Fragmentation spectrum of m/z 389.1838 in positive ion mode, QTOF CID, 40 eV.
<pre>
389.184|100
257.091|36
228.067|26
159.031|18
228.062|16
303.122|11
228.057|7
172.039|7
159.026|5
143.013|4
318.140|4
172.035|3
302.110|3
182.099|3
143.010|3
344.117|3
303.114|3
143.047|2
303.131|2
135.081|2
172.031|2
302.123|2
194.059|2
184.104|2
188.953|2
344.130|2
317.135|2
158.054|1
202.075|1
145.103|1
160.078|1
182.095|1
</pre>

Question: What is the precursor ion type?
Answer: [M+Na]+
Question: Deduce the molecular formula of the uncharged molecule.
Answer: C22H26N2O3
Question: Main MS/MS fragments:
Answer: 257.091 C12H14N2NaO3+; 228.067 C13H10NO3+; 159.031 C9H5NO2+
Question: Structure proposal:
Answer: CN(C)C(=O)COc1ccccc1C(=O)NCC1CCCc2ccccc21
